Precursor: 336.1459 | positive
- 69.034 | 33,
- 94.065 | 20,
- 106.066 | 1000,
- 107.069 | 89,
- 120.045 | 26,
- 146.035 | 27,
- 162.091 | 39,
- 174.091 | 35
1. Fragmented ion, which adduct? [M+H]+
2. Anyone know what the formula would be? C18H17N5O2
3. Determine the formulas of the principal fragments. 174.091 C11H12NO+, 162.091 C10H12NO+, 106.066 C7H8N+, 69.034 C4H5O+
4. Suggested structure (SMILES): O=C(NCc1ccc(NC(=O)C2CC2)cc1)c1ccc2[nH]nnc2c1
5. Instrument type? Bruker timsTOF Pro 2
6. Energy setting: 40 eV
7. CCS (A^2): 176.8
